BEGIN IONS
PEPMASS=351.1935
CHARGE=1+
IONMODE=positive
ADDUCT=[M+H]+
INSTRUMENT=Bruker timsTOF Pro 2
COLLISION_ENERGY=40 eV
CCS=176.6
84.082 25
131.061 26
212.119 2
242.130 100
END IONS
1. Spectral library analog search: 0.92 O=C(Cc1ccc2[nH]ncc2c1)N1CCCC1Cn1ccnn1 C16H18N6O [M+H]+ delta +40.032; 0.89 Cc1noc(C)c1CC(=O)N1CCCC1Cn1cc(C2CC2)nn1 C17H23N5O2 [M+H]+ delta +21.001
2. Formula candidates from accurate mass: C13H27ClF4N4 (+0.5 ppm), C17H31ClO5 (+0.6 ppm), C19H22N6O (+2.0 ppm), C15H27FN2O6 (+2.6 ppm), C15H30N2O5S (-3.8 ppm); 42 CHNOPSFCl formulas within 10 ppm
3. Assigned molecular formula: C19H22N6O
4. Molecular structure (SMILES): O=C(Cc1ccc2[nH]ncc2c1)N1CCCC1Cn1cc(C2CC2)nn1
